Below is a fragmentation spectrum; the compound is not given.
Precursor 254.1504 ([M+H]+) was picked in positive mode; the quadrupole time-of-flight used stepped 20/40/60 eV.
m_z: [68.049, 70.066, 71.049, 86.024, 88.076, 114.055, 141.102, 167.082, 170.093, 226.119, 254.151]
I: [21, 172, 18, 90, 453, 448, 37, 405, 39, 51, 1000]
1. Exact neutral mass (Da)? 253.1426
2. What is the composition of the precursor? C12H20N3O3+
3. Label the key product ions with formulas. 167.082 C8H11N2O2+; 114.055 C5H8NO2+; 88.076 C4H10NO+; 86.024 C3H4NO2+; 70.066 C4H8N+
4. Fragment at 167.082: C8H11N2O2+
5. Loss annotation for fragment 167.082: C4H9NO
6. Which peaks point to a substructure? 70.066 = pyrrolinium (proline/pyrrolidine immonium)
7. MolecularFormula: C12H19N3O3
8. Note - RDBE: 5
9. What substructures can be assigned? alcohol, urea, pyrrolidine
10. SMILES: CC(C)(C)c1cc(NC(=O)N2CCC(O)C2)no1
